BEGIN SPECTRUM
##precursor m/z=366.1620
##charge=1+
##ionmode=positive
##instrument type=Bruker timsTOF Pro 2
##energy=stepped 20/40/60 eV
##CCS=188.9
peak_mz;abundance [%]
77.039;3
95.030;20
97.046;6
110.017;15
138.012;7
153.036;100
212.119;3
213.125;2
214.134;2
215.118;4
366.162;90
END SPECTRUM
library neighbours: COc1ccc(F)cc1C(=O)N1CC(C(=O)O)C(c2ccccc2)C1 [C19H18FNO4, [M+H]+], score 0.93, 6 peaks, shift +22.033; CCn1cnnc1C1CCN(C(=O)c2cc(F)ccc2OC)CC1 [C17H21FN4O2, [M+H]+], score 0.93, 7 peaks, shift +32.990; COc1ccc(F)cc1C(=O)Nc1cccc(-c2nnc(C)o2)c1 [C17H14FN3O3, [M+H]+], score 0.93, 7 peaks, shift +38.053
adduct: [M+H]+
formula: C21H20FN3O2
fragments: 153.036 C8H6FO2+, 97.046 C6H6F+, 95.030 C6H4F+
diagnostic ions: 77.039 = phenyl
smiles: COc1ccc(F)cc1C(=O)Nc1c(C)c(C2CC2)nn1-c1ccccc1
